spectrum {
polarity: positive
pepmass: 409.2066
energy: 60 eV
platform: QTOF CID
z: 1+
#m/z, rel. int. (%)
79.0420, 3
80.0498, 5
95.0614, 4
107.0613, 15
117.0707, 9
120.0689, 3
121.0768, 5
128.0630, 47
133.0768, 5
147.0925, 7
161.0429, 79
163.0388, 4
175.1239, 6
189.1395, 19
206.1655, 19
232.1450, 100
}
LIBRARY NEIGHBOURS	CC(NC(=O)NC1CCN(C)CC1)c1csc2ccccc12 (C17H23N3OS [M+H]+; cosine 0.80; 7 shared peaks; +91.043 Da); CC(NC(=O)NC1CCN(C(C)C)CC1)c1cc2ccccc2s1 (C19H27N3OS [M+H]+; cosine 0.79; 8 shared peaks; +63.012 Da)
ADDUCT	[M+H]+
CANDIDATE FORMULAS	C23H28N4OS (+2.3 ppm), C15H29F5N4OS (+2.7 ppm), C17H33N2O7P (-7.9 ppm), C23H31F2O2P (-8.9 ppm); 102 CHNOPSFCl formulas within 10 ppm
FORMULA	C23H28N4OS
SMILES	c12ccccc1sc(C(C)NC(=O)NCCC1CCN(c3ccncc3)CC1)c2
